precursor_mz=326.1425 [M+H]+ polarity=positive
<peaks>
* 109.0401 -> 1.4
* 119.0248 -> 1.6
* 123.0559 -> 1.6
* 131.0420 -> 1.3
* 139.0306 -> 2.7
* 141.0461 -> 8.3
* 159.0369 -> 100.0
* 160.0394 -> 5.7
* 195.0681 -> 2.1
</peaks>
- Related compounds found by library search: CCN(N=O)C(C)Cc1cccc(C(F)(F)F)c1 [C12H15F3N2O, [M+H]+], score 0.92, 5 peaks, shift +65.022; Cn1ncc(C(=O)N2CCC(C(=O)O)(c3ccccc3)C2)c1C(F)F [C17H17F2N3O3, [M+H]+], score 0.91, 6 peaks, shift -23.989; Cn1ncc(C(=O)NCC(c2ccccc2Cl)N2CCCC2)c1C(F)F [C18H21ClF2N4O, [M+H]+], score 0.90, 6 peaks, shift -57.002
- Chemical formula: C14H17F2N5O2
- Assign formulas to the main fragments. 159.0369 C6H5F2N2O+; 141.0461 C6H6FN2O+
- Single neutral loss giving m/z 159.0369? C8H13N3O
- Any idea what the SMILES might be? n1cc(C(=O)N2CCC(c3nc(C)no3)CC2)c(C(F)F)n1C
- Annotated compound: 1-[5-(difluoromethyl)-1-methyl-1H-pyrazole-4-carbonyl]-4-(3-methyl-1,2,4-oxadiazol-5-yl)piperidine
- Instrument: Bruker timsTOF Pro 2
- Collision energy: 40 eV
- Collision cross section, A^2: 173.6
